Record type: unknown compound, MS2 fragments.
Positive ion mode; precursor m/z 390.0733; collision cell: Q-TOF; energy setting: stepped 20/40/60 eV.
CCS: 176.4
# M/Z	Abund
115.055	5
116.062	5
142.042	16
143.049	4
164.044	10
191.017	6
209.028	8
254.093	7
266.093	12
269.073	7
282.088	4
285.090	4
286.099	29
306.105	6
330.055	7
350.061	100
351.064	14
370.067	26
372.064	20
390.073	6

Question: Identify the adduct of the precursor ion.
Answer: [M+H]+
Question: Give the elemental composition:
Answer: C15H14F3N3O4S
Question: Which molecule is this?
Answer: 7-{[1-methyl-3-(trifluoromethyl)-1H-pyrazol-4-yl]sulfamoyl}-2,3-dihydro-1H-indene-5-carboxylic acid
Question: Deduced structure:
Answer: n1c(C(F)(F)F)c(NS(=O)(=O)c2cc(C(=O)O)cc3c2CCC3)cn1C
